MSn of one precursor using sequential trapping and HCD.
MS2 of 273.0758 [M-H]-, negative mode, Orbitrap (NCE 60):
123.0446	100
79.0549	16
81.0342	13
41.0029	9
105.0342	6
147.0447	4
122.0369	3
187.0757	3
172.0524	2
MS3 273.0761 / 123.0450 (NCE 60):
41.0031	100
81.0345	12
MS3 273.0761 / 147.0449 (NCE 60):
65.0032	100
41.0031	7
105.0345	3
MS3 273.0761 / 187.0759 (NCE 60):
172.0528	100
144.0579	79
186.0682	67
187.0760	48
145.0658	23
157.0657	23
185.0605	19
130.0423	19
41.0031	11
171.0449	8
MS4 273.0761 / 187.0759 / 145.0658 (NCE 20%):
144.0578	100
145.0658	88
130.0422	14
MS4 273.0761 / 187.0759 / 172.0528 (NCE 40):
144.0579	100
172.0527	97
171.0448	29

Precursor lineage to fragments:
C15H13O5-, minus C8H6O3 gives C7H7O2-
C15H13O5-, minus C3H2O3 gives C12H11O2-, minus C2H2O gives C10H9O-
C15H13O5-, minus C3H2O3 gives C12H11O2-, minus CH3 gives C11H8O2-
formula: C15H14O5
class: Benzenoids > Benzene and substituted derivatives > Diphenylethers
name: 10-deoxygerfelin
smiles: Cc1cc(O)cc(Oc2cc(C)c(C(=O)O)c(O)c2)c1
